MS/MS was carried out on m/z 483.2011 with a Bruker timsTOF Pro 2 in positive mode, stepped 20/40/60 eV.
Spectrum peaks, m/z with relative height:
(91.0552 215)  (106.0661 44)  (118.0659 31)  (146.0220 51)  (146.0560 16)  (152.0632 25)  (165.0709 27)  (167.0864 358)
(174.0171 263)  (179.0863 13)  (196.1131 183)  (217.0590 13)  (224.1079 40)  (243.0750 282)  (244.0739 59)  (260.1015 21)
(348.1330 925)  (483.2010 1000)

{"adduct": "[M+H]+", "formula": "C26H25F3N4O2", "smiles": "c1cccc(CNC(=O)C(c2ccccc2)N2CCN(C(=O)c3cccnc3C(F)(F)F)CC2)c1"}
